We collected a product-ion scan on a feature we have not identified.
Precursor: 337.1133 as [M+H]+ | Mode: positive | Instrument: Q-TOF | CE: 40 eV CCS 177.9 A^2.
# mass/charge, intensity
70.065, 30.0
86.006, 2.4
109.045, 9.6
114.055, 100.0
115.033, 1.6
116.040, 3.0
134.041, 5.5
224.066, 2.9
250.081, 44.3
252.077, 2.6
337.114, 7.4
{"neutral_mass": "336.1056", "precursor_ion": "C15H18FN4O2S+", "fragments": "250.081 C12H13FN3S+, 114.055 C5H8NO2+, 109.045 C7H6F+, 70.065 C4H8N+", "diagnostic_ions": "109.045 = fluorobenzyl", "formula": "C15H17FN4O2S", "rdbe": "9", "groups": "aniline nitrogen; carbamate; benzene ring; aryl fluoride", "smiles": "CN(CCN1CCOC1=O)c1nnc(Cc2ccc(F)cc2)s1"}
